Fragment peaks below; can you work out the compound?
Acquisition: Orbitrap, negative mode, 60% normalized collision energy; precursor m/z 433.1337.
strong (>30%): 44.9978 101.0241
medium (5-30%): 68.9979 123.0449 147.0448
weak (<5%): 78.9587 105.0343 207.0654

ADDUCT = [M+HCOO]-
PRECURSOR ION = C18H25O12-
FORMULA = C17H24O10
CLASS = Prenol lipids / Terpene glycosides
SMILES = COC(=O)C1=COC(OC2OC(CO)C(O)C(O)C2O)C2C(CO)=CCC12
NAME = Geniposide
